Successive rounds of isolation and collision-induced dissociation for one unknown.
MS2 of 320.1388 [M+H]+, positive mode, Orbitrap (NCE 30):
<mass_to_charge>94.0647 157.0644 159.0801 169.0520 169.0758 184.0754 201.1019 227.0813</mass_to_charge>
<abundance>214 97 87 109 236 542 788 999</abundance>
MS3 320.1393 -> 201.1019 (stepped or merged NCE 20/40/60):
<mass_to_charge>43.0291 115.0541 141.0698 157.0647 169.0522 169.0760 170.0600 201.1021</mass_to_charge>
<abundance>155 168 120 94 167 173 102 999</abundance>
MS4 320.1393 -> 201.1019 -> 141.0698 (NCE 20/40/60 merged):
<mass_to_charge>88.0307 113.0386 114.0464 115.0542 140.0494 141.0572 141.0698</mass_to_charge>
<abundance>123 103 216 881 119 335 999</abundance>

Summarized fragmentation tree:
C19H18N3O2+ -(C7H5NO)-> C12H13N2O+ -(CH4N2O)-> C11H9+
Formula: C19H17N3O2
Smiles: COc1ccc2ccccc2c1C=NNC(=O)Nc1ccccc1
